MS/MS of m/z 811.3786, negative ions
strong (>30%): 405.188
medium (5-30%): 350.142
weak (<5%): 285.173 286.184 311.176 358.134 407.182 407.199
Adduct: [2M-H]-
Formula: C21H30N2O4S
Groups: amide; sulfonamide; benzene ring
Smiles: C1CC2(CCCCC2)OC1CNC(=O)c1cc(S(=O)(=O)NC2CC2)ccc1C
Instrument: Bruker timsTOF Pro 2
Collision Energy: 60 eV
Ccs: 279.3
